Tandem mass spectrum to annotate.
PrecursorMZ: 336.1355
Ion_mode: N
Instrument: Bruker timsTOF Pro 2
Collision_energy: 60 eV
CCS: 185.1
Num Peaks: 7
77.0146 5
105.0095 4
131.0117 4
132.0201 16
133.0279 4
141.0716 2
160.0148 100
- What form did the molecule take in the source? [M-H]-
- Monoisotopic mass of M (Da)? 337.1426
- m/z 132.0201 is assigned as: C6H2N3O-
- From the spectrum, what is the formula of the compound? C19H19N3O3
- Which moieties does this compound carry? amide, methoxy, nitrile, benzene ring, pyridine
- Propose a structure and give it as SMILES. COc1ncc(NC(=O)C2(c3ccccc3)CCOCC2)cc1C#N
